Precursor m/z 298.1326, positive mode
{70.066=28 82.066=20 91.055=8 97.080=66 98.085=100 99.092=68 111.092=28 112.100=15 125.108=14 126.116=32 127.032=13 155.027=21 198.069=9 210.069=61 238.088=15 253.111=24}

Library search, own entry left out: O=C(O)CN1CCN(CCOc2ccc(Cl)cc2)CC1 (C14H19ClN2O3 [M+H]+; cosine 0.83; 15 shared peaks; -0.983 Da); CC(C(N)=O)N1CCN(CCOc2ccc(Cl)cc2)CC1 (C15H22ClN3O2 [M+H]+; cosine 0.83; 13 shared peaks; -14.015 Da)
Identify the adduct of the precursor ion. [M+H]+
Candidate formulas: C10H13F2N9 (-2.9 ppm), C14H20ClN3O2 (+3.1 ppm), C13H20N3O3P (+3.7 ppm); 28 CHNOPSFCl formulas within 10 ppm
Empirical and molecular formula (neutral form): C14H20ClN3O2
Formula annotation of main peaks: 210.069 C11H13ClNO+; 126.116 C7H14N2+; 111.092 C6H11N2+; 99.092 C5H11N2+; 98.085 C5H10N2+
Enter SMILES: NC(=O)CN1CCN(CCOc2ccc(Cl)cc2)CC1
Instrument: Bruker timsTOF Pro 2
CE: 40 eV
CCS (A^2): 170.6
